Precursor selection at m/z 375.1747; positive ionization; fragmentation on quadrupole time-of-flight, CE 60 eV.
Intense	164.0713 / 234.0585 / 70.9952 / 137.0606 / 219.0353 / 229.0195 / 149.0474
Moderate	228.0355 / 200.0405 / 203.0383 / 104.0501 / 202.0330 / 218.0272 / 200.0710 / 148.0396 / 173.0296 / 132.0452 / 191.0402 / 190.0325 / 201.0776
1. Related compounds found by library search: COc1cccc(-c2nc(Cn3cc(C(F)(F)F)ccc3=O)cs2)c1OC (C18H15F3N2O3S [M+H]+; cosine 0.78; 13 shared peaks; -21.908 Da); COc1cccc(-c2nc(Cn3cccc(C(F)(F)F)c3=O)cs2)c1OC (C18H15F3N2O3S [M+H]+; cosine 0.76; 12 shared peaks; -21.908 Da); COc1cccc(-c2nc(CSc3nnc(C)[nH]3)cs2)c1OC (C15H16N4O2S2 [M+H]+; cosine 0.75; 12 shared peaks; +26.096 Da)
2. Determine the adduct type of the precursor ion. [M+H]+
3. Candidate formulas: C10H27FN8O2S2 (-2.2 ppm), C20H26N2O3S (+2.7 ppm), C18H28F2N2S2 (+3.3 ppm), C14H27N6O2PS (+5.5 ppm), C15H31ClO8 (-8.9 ppm); 89 CHNOPSFCl formulas within 10 ppm
4. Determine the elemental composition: C20H26N2O3S
5. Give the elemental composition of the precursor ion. C20H27N2O3S+
6. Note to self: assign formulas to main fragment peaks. 234.0585 C12H12NO2S+; 229.0195 C12H7NO2S+; 228.0355 C12H8N2OS+; 219.0353 C11H9NO2S+; 203.0383 C11H9NOS+; 200.0405 C11H8N2S+; 137.0606 C8H9O2+; 104.0501 C7H6N+
7. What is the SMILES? COc1cccc(-c2nc(CC(=O)NC3CCC(C)CC3)cs2)c1OC
